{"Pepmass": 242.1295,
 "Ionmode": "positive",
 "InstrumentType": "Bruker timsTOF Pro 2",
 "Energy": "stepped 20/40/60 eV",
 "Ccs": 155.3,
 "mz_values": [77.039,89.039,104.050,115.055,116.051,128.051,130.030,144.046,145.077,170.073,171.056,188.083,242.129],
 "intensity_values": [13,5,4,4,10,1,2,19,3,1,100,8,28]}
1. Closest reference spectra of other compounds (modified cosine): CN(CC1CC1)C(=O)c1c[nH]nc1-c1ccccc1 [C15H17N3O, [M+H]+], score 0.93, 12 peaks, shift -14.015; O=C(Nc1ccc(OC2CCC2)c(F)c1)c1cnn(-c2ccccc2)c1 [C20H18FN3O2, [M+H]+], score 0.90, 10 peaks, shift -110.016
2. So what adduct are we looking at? [M+H]+
3. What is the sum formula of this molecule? C14H15N3O
4. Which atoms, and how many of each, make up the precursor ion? C14H16N3O+
5. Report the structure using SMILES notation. O=C(NCC1CC1)c1c[nH]nc1-c1ccccc1
